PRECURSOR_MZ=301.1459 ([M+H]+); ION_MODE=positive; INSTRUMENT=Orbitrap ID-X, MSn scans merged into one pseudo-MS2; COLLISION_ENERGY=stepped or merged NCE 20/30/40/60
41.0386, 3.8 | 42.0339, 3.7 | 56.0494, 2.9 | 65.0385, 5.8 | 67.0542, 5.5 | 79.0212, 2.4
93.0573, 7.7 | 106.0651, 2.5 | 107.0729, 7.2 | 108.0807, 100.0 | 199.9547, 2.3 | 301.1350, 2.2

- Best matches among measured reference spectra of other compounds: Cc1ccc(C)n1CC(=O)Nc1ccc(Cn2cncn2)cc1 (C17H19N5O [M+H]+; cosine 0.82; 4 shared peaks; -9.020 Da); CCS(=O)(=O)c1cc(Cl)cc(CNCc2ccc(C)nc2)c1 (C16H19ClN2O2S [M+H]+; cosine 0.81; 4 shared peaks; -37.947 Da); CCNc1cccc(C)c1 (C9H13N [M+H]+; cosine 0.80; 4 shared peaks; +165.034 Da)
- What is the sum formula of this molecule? C16H17FN4O
- Translate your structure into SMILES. c1(CNC(=O)c2nn(C)c3ccc(F)cc23)ccc(C)n1C
